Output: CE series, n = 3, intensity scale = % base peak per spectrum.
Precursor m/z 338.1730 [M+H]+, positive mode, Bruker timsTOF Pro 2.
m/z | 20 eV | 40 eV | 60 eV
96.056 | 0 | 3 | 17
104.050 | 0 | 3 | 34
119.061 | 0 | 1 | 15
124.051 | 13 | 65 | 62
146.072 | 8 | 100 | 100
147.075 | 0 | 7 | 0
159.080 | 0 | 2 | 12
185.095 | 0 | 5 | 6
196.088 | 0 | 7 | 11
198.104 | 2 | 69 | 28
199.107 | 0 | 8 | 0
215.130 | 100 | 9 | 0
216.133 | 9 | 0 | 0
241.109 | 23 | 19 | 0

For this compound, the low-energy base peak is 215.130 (C12H15N4+) and the high-energy base peak is 146.072 (C8H8N3+).
Formula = C17H19N7O
Smiles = Cn1ccc(NC(=O)N2CCCC2c2nc(-c3ccccc3)n[nH]2)n1
